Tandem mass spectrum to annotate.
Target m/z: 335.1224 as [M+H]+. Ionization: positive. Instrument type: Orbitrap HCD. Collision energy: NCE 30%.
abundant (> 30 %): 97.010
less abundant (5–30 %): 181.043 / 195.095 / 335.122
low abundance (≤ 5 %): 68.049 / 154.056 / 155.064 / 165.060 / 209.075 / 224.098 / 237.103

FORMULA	C17H19FN2O2S
SMILES	O=C(COc1ccc(F)cc1)NC1CCN(Cc2ccsc2)C1
